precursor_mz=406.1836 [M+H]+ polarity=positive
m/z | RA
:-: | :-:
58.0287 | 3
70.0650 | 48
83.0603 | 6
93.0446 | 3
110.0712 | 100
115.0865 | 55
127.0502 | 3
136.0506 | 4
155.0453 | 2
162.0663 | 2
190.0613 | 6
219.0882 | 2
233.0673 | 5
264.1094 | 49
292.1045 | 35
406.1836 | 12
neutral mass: 405.1761
formula: C17H23N7O5
precursor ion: C17H24N7O5+
smiles: CN1C(=O)CC(C(=O)NC(Cc2cnc[nH]2)C(=O)N2CCCC2C(N)=O)NC1=O
name: Taltirelin
instrument: Orbitrap ID-X
collision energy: merged NCE 20/30/60
